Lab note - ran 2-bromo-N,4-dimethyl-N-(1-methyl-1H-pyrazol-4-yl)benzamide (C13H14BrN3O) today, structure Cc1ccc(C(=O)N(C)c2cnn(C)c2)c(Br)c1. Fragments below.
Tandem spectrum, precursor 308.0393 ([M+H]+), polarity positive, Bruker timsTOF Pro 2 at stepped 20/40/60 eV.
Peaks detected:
abundant [over 30%]: m/z 90.047 [C7H6+]; 168.965 [C7H6Br+]; 196.960 [C8H6BrO+]; 308.039 [C13H15BrN3O+]
less abundant [5 to 30%]: m/z 89.039 [C7H5+]; 110.072 [C5H8N3+]; 138.067 [C6H8N3O+]
